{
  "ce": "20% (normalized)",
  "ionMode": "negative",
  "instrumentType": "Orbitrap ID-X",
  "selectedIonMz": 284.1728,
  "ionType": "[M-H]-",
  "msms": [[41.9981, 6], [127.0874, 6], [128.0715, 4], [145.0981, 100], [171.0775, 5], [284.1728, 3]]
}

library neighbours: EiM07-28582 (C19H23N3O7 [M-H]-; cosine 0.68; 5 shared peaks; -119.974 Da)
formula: C12H23N5O3
precursor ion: C12H22N5O3-
fragments: 145.0981 C6H13N2O2-; 127.0874 C6H11N2O-; 41.9981 CNO-
rdbe: 4
groups: carboxylic acid, primary amine, urea
smiles: CC1(CCCNC(=O)NCCCCC(N)C(=O)O)N=N1
name: DiZPK
